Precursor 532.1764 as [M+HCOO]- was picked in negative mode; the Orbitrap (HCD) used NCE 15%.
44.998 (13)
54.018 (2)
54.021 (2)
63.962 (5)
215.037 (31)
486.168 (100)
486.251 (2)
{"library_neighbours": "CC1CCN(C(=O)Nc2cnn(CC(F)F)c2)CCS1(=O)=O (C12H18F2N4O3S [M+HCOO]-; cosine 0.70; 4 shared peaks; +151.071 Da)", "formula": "C24H29N3O6S", "fragments": "486.168 C24H28N3O6S-, 63.962 O2S-", "neutral_losses": "CH2O2 (formic acid from the adduct) to 486.168", "smiles": "COc1cc(CS(=O)(=O)c2nc3ccccc3n2CC(=O)N2CC(C)OC(C)C2)cc(OC)c1"}
